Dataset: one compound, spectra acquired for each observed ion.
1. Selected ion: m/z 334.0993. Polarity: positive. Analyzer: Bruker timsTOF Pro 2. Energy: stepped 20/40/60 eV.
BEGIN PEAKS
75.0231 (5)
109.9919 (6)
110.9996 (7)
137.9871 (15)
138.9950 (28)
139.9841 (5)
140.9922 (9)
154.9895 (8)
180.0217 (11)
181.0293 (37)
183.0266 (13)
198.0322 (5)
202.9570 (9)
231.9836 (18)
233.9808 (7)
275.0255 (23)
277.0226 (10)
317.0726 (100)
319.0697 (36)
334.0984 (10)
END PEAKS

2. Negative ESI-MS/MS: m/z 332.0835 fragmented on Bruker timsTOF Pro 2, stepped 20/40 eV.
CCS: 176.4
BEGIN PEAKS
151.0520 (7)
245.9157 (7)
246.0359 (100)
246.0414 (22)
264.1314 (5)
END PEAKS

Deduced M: 333.0920 from 334.0993 as [M+H]+, 333.0908 from 332.0835 as [M-H]-.
Assigned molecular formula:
C13H20ClN3O3S
Peak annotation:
from the [M+H]+ precursor, 317.0726 C13H18ClN2O3S+; 275.0255 C10H12ClN2O3S+; 231.9836 C8H7ClNO3S+; 180.0217 C9H7ClNO+; 138.9950 C7H4ClO+
Can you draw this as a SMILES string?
CC(C)N(C)S(=O)(=O)c1ccc(Cl)c(C(=O)NCCN)c1
